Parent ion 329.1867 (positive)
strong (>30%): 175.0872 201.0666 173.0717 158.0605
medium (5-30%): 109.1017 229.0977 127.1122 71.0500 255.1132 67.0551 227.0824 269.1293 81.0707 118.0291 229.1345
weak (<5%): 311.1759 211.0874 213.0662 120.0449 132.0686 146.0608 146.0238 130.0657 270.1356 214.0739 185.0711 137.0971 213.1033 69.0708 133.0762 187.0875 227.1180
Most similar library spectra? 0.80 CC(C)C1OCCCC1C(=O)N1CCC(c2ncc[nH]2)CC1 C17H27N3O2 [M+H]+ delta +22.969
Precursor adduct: [M+H]+
Best-fit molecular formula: C19H24N2O3
Which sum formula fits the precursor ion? C19H25N2O3+
Annotate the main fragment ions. 229.0977 C13H13N2O2+; 201.0666 C11H9N2O2+; 175.0872 C10H11N2O+; 173.0717 C10H9N2O+; 158.0605 C10H8NO+; 127.1122 C8H15O+; 109.1017 C8H13+; 71.0500 C4H7O+
Functional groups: amide; benzene ring
Proposed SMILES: Cc1cnc(-c2cccc(NC(=O)C3CCCOC3C(C)C)c2)o1
Instrument: Bruker timsTOF Pro 2
CE: 40 eV
CCS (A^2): 188.3
